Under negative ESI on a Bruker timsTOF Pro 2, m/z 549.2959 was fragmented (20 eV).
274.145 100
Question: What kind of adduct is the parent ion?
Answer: [2M-H]-
Question: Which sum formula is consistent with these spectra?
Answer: C16H21NO3
Question: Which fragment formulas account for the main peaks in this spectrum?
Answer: 274.145 C16H20NO3-
Question: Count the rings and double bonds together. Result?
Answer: 7
